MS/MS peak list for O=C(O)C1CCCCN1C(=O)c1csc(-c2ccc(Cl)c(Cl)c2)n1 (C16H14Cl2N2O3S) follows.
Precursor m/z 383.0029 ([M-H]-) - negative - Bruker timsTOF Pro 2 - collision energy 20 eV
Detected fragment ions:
pic 339.013 / 100
pic 383.003 / 56
pic 168.049 / 11
pic 364.992 / 9
pic 311.018 / 2
Ion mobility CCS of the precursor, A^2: 193.7
